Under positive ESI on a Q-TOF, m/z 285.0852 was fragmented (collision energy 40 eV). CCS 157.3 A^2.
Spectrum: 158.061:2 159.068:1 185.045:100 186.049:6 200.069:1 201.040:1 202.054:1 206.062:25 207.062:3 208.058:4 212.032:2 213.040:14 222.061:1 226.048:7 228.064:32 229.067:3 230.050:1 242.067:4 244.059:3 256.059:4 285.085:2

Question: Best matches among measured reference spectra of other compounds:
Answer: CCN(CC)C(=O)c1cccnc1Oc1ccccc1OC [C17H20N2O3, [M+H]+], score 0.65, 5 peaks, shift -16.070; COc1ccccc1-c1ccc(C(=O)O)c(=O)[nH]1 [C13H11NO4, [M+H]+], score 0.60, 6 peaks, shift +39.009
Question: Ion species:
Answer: [M+H]+
Question: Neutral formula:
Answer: C13H11F3N2O2
Question: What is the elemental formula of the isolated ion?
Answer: C13H12F3N2O2+
Question: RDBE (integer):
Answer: 8
Question: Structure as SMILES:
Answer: CNC(=O)c1cnc2ccc(OC)cc2c1C(F)(F)F
